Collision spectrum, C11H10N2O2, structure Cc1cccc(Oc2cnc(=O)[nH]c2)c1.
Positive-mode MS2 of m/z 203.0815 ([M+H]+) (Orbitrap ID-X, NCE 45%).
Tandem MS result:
91.0540;105
103.0540;170
105.0697;336
117.0571;238
118.0649;110
120.0806;86
132.0806;131
133.0646;131
146.0600;91
158.0600;377
160.0756;300
186.0550;1000
